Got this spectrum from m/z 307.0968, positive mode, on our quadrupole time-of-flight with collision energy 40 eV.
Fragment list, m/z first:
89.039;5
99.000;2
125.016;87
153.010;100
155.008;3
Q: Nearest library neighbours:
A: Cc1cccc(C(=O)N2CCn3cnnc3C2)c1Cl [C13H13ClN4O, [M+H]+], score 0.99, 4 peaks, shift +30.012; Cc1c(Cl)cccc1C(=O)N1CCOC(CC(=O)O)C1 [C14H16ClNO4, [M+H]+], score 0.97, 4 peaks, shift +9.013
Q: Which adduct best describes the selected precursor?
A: [M+H]+
Q: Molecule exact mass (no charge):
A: 306.0884
Q: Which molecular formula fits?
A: C14H15ClN4O2
Q: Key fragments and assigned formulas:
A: 153.010 C8H6ClO+, 125.016 C7H6Cl+, 89.039 C7H5+
Q: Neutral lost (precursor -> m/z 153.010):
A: C6H10N4O
Q: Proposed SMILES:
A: Cc1ccc(Cl)cc1C(=O)NC1CCOC1c1ncn[nH]1
